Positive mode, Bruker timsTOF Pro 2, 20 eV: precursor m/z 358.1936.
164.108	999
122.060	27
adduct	[M+H]+
formula	C20H24FN3O2
fragments	164.108 C10H14NO+
rdbe	10
smiles	Cc1cc(C(=O)NC2CCN(c3ccccc3F)C2=O)c(C)n1C(C)C
